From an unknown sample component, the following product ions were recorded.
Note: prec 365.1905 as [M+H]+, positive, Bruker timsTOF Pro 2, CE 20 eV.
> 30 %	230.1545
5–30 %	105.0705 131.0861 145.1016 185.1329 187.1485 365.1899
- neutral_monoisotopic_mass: 364.1821
- Precursor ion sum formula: C19H29N2O3S+
- Identify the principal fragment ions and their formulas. 230.1545 C15H20NO+, 187.1485 C14H19+, 185.1329 C14H17+, 145.1016 C11H13+, 131.0861 C10H11+, 105.0705 C8H9+
- State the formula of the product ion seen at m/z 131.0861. C10H11+
- To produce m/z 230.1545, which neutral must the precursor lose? C4H9NO2S
- Candidate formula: C19H28N2O3S
- Anyone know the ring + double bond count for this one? 7
- Structural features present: urea; benzene ring; piperidine
- 2D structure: C(=O)(NC1CCS(=O)(=O)C1)N1CCC(CCc2ccc(C)cc2)CC1
